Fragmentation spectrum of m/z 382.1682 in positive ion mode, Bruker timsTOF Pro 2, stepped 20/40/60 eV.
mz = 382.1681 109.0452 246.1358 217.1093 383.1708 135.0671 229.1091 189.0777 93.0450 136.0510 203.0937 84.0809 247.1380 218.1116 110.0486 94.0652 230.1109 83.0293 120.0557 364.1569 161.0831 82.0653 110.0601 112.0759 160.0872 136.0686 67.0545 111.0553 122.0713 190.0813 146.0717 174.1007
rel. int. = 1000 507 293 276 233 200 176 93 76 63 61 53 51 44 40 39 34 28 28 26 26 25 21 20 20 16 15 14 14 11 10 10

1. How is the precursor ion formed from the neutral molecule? [M+H]+
2. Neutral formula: C20H20FN5O2
3. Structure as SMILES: c1(-c2nccc(C)n2)noc(C2CCCN(C(=O)Cc3ccc(F)cc3)C2)n1
